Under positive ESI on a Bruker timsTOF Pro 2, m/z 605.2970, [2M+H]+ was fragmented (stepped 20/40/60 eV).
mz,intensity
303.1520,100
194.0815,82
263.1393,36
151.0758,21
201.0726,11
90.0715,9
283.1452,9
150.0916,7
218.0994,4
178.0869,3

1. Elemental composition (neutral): C14H20F2N2O3
2. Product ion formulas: 303.1520 C14H21F2N2O3+, 263.1393 C14H19N2O3+, 194.0815 C10H12NO3+
3. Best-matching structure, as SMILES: CCCNC(=O)NCCc1ccc(OC)c(OC(F)F)c1
